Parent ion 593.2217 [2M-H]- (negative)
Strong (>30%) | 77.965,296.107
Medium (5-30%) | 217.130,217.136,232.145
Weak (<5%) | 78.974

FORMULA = C13H19N3O3S
SMILES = O=S(N)(=O)N1CCc2ccc(NC(=O)C(C)(C)C)cc21
INSTRUMENT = Bruker timsTOF Pro 2
COLLISION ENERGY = 60 eV
CCS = 228.9
